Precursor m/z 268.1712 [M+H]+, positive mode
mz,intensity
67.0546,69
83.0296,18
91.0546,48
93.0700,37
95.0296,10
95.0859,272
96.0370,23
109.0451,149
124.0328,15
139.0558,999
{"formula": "C15H22FNO2", "precursor_ion": "C15H23FNO2+", "fragments": "139.0558 C8H8FO+; 109.0451 C7H6F+; 95.0859 C7H11+; 91.0546 C7H7+; 67.0546 C5H7+", "diagnostic_ions": "109.0451 = fluorobenzyl; 91.0546 = benzyl/tropylium", "name": "2-(1-{[(2-fluoro-5-methoxyphenyl)methyl]amino}cyclopentyl)ethan-1-ol", "smiles": "COc1ccc(F)c(CNC2(CCO)CCCC2)c1", "instrument": "Bruker timsTOF Pro 2", "collision_energy": "40 eV", "ccs": "160.9"}
